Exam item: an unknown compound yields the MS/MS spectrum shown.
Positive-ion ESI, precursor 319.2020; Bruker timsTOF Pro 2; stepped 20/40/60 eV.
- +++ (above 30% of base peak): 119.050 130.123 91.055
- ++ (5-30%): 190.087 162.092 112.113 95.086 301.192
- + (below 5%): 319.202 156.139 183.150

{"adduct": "[M+H]+", "formula": "C18H26N2O3", "groups": "amide, alcohol, benzene ring", "smiles": "Cc1cccc(C(=O)NC(C)C(=O)NCC2CCCCC2O)c1"}
